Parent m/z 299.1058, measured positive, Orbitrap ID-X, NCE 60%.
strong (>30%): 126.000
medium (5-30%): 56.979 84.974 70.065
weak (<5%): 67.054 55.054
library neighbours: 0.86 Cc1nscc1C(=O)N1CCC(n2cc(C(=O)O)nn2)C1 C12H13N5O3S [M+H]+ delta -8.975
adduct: [M+H]+
candidate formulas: C16H15ClN4 (0.0 ppm), C12H20ClFO5 (+0.7 ppm), C13H18N2O4S (-0.7 ppm), C16H14F4O (+1.5 ppm), C14H19FN2S2 (+3.9 ppm); 18 CHNOPSFCl formulas within 5 ppm
formula: C13H18N2O4S
fragments: 126.000 C5H4NOS+, 70.065 C4H8N+
smiles: Cc1nscc1C(=O)N(CCC(=O)O)CC1CCCO1
